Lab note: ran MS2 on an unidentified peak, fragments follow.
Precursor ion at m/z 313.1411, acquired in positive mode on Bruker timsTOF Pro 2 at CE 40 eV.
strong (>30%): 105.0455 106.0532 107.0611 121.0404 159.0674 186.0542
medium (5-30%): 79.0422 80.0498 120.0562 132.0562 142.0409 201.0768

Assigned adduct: [M+H]+. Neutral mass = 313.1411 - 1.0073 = 312.1338 Da.
There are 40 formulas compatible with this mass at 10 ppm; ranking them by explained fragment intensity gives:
C15H16N6O2 +1.1 ppm, 99%
C13H15F3N6 +9.0 ppm, 83%
C12H17FN6O3 -2.5 ppm, 80%
C13H21N4O3P -4.2 ppm, 80%
C15H16N6O2 accounts for m/z 121.0404 as C6H5N2O+, something the runner-up C13H15F3N6 cannot do.
Fragment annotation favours C15H16N6O2, with a +1.1 ppm error and RDBE of 11.
Fragment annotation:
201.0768 C10H9N4O+, loss of C5H8N2O
132.0562 C7H6N3+, loss of C8H11N3O2
121.0404 C6H5N2O+, loss of C9H12N4O
120.0562 C6H6N3+, loss of C9H11N3O2
107.0611 C6H7N2+, loss of C9H10N4O2
106.0532 C6H6N2+, loss of C9H11N4O2
105.0455 C6H5N2+, loss of C9H12N4O2
80.0498 C5H6N+, loss of C10H11N5O2
79.0422 C5H5N+, loss of C10H12N5O2
Fragment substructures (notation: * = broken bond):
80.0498 *c1ccncc1
79.0422 *c1ccncc1
Assigned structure CCC1(Cn2cc(-c3nc(-c4ccncc4)no3)nn2)COC1; molecular formula C15H16N6O2.
